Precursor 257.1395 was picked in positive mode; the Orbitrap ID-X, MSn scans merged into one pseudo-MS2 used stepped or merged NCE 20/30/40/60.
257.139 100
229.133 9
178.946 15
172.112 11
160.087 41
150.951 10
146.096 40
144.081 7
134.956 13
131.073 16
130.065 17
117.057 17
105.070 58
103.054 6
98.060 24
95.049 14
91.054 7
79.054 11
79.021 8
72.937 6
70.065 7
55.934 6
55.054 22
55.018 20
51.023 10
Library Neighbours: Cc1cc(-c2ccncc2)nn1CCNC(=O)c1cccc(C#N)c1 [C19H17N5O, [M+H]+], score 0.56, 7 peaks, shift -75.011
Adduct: [M+H]+
Formula: C14H16N4O
Precursor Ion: C14H17N4O+
Diagnostic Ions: 70.065 = pyrrolinium (proline/pyrrolidine immonium)
Groups: lactam; benzene ring
Smiles: Cc1ccc(-c2cn(CC3CNC(=O)C3)nn2)cc1
